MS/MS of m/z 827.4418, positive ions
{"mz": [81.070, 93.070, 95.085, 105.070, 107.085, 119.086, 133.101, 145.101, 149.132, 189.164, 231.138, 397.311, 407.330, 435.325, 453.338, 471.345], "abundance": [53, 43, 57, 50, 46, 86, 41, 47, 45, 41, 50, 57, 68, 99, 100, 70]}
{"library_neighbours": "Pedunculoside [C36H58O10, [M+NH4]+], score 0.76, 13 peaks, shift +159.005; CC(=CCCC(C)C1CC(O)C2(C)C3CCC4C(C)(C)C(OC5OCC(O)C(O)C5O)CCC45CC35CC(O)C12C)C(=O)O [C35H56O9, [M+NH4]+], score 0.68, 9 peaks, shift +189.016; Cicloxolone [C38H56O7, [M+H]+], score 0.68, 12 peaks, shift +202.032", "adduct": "[M+H]+", "neutral_mass": "826.4351", "formula": "C42H66O16", "smiles": "C1(O)C(O)C(OC2CCC3(C)C(CCC4(C)C3CC=C3C5CC(C)(C)CCC5(C(=O)OC5OC(CO)C(O)C(O)C5O)CCC34C)C2(CO)CO)OC(C(=O)O)C1O", "instrument": "Orbitrap ID-X", "collision_energy": "merged NCE 15/20/60"}
